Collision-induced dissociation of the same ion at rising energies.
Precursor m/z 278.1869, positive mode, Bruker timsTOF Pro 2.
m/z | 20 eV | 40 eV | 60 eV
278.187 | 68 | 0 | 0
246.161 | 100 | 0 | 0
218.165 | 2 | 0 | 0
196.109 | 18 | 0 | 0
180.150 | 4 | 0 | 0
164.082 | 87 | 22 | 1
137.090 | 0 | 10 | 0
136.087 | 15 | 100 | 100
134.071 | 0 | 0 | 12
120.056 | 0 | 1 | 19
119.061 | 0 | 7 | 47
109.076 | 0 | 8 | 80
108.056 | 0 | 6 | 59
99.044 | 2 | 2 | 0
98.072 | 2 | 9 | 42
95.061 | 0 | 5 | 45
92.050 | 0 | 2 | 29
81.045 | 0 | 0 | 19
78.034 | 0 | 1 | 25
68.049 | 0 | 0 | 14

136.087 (C7H10N3+) becomes the base peak at high energy, while 246.161 (C14H20N3O+) holds that role at low energy.
What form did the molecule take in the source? [M+H]+. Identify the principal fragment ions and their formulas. 246.161 C14H20N3O+; 196.109 C9H14N3O2+; 164.082 C8H10N3O+; 136.087 C7H10N3+; 134.071 C7H8N3+; 120.056 C6H6N3+; 119.061 C7H7N2+; 109.076 C6H9N2+. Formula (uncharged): C15H23N3O2. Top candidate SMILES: COC1CC1C(=O)Nc1cc(C)n(C2CCCCC2)n1.
